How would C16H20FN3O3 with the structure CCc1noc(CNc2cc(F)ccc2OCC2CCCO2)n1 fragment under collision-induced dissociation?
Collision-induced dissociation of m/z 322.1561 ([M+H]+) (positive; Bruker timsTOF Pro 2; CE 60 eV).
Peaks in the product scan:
big peaks (30-100%): 95.0294	112.0559	113.0401	140.0508
mid-size peaks (5-30%): 83.0289	92.0497	126.0353	138.0357
